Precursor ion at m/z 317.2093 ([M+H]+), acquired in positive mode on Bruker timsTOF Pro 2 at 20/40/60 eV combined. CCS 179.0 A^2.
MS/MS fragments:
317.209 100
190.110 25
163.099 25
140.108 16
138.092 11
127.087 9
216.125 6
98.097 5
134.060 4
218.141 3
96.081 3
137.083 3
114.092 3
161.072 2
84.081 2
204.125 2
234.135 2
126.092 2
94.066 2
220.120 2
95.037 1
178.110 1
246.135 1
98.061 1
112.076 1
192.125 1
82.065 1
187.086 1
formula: C16H24N6O
smiles: CCCc1cc(NCC2CN(C3CC3)CCO2)n2ncnc2n1
